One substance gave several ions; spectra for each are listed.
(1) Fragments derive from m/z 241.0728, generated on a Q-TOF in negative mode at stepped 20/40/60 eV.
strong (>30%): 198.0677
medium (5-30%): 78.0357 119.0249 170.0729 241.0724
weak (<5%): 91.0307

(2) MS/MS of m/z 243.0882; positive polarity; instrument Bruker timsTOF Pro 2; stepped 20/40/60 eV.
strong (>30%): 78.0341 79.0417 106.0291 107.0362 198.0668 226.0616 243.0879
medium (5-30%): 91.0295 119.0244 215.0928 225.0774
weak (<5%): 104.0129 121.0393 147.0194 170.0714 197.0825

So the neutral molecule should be 242.0801 from 241.0728 as [M-H]-, 242.0809 from 243.0882 as [M+H]+.
Give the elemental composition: C12H10N4O2
Peak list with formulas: from the [M+H]+ precursor, 226.0616 C12H8N3O2+; 198.0668 C11H8N3O+; 106.0291 C6H4NO+; 79.0417 C5H5N+; 78.0341 C5H4N+
Which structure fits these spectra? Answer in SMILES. NC(=O)c1cccc(NC(=O)c2ccncc2)n1
